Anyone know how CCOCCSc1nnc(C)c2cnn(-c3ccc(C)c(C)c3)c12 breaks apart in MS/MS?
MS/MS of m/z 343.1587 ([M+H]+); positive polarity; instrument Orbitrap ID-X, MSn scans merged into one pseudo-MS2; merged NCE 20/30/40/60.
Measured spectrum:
45.033:4 96.044:3 210.102:4 236.082:11 241.079:4 271.101:11 297.117:100 343.158:36
